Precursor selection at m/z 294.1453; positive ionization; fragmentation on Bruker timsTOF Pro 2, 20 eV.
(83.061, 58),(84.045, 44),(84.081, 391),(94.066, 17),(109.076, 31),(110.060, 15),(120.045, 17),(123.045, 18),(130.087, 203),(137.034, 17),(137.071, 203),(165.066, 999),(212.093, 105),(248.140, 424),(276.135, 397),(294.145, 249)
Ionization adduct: [M+H]+. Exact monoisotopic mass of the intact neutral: 293.1376. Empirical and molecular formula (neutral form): C14H19N3O4. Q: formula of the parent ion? C14H20N3O4+. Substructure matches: carboxylic acid; amide; piperidine. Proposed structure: O=C(O)C1CCCCN1C(=O)CCc1nc(C2CC2)no1.
